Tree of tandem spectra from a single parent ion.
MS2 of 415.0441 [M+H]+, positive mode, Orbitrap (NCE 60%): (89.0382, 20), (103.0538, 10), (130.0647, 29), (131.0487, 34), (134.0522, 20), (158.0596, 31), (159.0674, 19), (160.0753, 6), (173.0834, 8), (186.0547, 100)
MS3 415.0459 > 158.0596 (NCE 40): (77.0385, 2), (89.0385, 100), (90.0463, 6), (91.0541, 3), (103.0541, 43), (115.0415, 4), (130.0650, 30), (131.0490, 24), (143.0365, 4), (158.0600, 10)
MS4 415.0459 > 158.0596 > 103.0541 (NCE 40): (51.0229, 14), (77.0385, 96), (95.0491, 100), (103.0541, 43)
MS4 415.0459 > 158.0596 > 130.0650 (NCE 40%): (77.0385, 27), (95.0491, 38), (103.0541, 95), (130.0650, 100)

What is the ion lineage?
C20H17BrFN2O2+ -(C10H9BrFNO)-> C10H8NO+ -(C2HNO)-> C8H7+
C20H17BrFN2O2+ -(C10H9BrFNO)-> C10H8NO+ -(CO)-> C9H8N+
Question: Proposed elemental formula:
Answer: C20H16BrFN2O2
Question: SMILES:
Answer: c12ccccc1c(=O)n(C)cc2C(=O)NC1CC1c1ccc(Br)c(F)c1
Question: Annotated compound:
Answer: N-[(1R,2S)-2-(4-bromo-3-fluorophenyl)cyclopropyl]-2-methyl-1-oxo-1,2-dihydroisoquinoline-4-carboxamide
